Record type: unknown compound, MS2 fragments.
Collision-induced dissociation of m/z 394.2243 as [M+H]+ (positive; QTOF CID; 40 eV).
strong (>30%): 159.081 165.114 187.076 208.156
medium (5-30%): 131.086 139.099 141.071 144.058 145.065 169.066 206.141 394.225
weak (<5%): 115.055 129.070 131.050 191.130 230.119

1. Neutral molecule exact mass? 393.2165
2. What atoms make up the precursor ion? C22H28N5O2+
3. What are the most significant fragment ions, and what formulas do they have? 208.156 C10H18N5+; 187.076 C12H11O2+; 169.066 C12H9O+; 165.114 C8H13N4+; 159.081 C11H11O+
4. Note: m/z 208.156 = C10H18N5+
5. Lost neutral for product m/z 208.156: C12H10O2
6. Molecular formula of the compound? C22H27N5O2
7. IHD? 12
8. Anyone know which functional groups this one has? amide; benzene ring; piperazine; pyrimidine
9. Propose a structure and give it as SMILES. CN(C)c1nccc(N2CCN(C(=O)C3CC34CCOc3ccccc34)CC2)n1
